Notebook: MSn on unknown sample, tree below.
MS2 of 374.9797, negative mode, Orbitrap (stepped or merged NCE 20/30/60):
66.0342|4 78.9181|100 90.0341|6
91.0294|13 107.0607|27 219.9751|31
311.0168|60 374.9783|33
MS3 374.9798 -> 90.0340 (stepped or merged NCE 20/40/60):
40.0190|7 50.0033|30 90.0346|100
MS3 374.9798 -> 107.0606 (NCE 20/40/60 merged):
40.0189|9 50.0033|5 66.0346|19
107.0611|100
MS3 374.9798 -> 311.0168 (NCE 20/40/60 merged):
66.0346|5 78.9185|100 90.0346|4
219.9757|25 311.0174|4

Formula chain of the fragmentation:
C16H12BrN2O2S- -(C10H8BrNO2S)-> C6H4N-
C16H12BrN2O2S- -(C10H5BrO2S)-> C6H7N2-
ADDUCT	[M-H]-
FORMULA	C16H13BrN2O2S
SMILES	c12ccccc1c(S(=O)(=O)Nc1cccc(C)n1)ccc2Br
